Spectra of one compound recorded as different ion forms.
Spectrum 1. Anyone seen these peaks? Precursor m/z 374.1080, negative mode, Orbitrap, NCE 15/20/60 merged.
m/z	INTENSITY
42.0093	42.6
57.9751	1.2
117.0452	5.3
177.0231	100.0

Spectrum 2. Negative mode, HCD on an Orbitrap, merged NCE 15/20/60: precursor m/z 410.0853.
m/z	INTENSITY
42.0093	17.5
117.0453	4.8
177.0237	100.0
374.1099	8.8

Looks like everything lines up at 375.1153 from 374.1080 as [M-H]-; 375.1159 from 410.0853 as [M+Cl]- neutral.
FORMULA: C20H17N5OS
SMILES: O=C(CCSc1nnnn1-c1ccccc1)Nc1cccc2ccccc12
